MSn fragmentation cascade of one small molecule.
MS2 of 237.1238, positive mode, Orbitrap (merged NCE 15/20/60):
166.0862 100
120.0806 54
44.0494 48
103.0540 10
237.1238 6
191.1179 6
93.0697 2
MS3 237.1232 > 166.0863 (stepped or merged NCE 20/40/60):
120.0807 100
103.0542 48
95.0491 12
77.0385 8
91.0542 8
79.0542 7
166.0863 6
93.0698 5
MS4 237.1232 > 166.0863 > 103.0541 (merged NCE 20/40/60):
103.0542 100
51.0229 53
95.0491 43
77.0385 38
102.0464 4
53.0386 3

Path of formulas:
C12H17N2O3+ -(C3H5NO)-> C9H12NO2+ -(CH5NO2)-> C8H7+
Ionized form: [M+H]+. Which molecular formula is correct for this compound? C12H16N2O3. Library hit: Ala-phe. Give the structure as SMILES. c1ccccc1CC(NC(=O)C(C)N)C(=O)O.
